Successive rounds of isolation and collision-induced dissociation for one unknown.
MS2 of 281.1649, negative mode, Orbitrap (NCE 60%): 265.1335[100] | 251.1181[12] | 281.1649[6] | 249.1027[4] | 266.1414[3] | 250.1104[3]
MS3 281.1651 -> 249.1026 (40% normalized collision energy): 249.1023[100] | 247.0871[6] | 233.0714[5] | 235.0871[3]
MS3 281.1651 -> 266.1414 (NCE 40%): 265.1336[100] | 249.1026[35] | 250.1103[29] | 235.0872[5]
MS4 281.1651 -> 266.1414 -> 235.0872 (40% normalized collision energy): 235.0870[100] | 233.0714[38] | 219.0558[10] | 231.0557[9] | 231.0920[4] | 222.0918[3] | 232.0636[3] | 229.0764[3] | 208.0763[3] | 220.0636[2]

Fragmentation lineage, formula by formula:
C18H21N2O- -(C2H8)-> C16H13N2O-
C18H21N2O- -(CH3)-> C17H18N2O- -(C2H7)-> C15H11N2O-
{"adduct": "[M-H]-", "formula": "C18H22N2O", "class": "Phenylpropanes", "name": "Malonoben", "smiles": "CC(C)(C)c1cc(C=C(C#N)C#N)cc(C(C)(C)C)c1O"}
